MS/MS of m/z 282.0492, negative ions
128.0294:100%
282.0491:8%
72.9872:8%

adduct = [M-H]-
formula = C10H13N5OS2
name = 3-(5-ethyl-1,3,4-thiadiazol-2-yl)-1-[(2-methyl-1,3-thiazol-5-yl)methyl]urea
smiles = C(NC(=O)Nc1nnc(CC)s1)c1cnc(C)s1
instrument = Bruker timsTOF Pro 2
collision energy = stepped 20/40/60 eV
ccs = 255.7
